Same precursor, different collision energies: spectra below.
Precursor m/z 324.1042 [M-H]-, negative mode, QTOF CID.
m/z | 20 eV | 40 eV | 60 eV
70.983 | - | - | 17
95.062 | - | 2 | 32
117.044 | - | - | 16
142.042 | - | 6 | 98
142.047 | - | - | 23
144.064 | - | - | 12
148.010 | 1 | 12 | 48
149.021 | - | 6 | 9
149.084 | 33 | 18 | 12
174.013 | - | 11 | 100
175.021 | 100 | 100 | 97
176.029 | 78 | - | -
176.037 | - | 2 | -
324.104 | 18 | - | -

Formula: C15H15N7S
Name: N-[(1,3-dimethyl-1H-pyrazol-4-yl)methyl]-6-(pyridin-3-yl)imidazo[2,1-b][1,3,4]thiadiazol-2-amine
Smiles: Cc1nn(C)cc1CNc1nn2cc(-c3cccnc3)nc2s1
